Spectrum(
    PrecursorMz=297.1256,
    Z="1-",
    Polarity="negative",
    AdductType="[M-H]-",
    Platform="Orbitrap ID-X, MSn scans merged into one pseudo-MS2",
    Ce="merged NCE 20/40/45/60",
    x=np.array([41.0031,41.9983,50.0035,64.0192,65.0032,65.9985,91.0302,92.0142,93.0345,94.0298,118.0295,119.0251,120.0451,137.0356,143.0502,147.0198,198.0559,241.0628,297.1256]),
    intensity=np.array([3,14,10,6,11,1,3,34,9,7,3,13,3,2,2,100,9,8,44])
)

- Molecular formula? C17H18N2O3
- Assigned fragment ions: 147.0198 C7H3N2O2-; 92.0142 C5H2NO-; 41.9983 CNO-
- What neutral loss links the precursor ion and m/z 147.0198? C10H14O
- Which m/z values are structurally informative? 41.9983 = cyanate
- Canonical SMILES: CC1(C)CC(NC(=O)c2cc[nH]c(=O)c2)c2ccccc2O1
